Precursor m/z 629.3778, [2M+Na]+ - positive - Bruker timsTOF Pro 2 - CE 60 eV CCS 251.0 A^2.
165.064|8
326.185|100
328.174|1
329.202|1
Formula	C17H25N3O2
Groups	amide; urea; benzene ring
Smiles	CC1(CNC(=O)NCC(C)(C)C(N)=O)Cc2ccccc2C1
Name	2,2-dimethyl-3-({[(2-methyl-2,3-dihydro-1H-inden-2-yl)methyl]carbamoyl}amino)propanamide
